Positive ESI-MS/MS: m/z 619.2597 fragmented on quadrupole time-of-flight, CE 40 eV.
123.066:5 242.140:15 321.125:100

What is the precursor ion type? [2M+Na]+
Identify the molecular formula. C14H22N2O3S
